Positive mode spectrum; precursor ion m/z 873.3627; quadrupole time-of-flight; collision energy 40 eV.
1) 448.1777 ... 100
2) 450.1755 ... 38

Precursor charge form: [2M+Na]+
What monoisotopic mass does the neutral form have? 425.1870
Which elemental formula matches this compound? C24H28ClN3O2
Which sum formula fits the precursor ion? C48H56Cl2N6NaO4+
